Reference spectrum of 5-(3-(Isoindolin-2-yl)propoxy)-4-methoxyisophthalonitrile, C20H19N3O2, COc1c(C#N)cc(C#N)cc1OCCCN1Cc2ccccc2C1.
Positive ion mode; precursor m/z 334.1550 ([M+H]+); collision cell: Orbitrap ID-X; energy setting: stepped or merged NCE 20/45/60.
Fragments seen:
m/z (Th)|Intensity
79.054|0.04
103.054|0.03
105.069|0.78
118.065|0.31
132.080|0.22
160.112|0.02
202.086|0.02
334.155|1.00
